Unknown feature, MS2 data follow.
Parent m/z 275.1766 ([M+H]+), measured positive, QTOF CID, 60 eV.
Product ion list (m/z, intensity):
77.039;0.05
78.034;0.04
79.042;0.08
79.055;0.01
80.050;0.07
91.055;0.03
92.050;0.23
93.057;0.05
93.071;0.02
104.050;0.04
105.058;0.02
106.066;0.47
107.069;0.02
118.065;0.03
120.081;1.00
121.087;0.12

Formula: C16H22N2O2
Groups: amide, alcohol, pyridine, pyrrolidine
Smiles: CC(C)(C(=O)N1C2CCC1C(CO)C2)c1cccnc1
